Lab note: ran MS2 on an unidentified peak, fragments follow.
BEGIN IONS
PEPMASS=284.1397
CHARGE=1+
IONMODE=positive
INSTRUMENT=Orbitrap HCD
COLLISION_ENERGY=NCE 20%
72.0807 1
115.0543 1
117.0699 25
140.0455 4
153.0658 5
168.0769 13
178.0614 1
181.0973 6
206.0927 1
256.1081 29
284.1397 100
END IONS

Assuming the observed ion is [M+H]+, M is 284.1397 - 1.0073 = 283.1324 Da.
Of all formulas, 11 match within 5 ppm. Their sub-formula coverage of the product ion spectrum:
C8H19ClFN7O +0.2 ppm, 74%
C7H19FN7O2P +0.8 ppm, 74%
C16H17N3O2 +1.2 ppm, 100%
C13H18FN3O3 -2.8 ppm, 67%
Selected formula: C16H17N3O2 (error +1.2 ppm, RDBE 10).
Which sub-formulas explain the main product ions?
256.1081 C14H14N3O2+, loss of ethylene (C2H4)
168.0769 C7H10N3O2+, loss of C9H8
153.0658 C7H9N2O2+, loss of C9H9N
140.0455 C5H6N3O2+, loss of C11H12
117.0699 C9H9+, loss of C7H9N3O2
The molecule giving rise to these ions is CCOC(=O)c1cnc(NC2(c3ccccc3)CC2)nc1 (C16H17N3O2).
